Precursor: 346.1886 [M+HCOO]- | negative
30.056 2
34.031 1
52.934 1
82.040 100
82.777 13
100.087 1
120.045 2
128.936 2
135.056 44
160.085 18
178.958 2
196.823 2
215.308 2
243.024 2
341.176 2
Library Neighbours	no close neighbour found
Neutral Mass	301.1903
Formula	C16H23N5O
Fragments	82.040 C3H4N3-
Smiles	C(CNC(=O)NCc1ncnn1C)c1c(C)cc(C)cc1C
Instrument	Bruker timsTOF Pro 2
Collision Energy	60 eV
Ccs	189.7
